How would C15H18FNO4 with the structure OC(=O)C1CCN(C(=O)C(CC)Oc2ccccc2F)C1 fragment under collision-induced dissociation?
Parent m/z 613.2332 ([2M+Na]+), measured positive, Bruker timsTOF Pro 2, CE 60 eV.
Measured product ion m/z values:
mass/charge,norm. int.
318.111,999
268.001,65
206.078,168
192.066,103
162.087,33
147.065,131
136.036,94
73.047,185
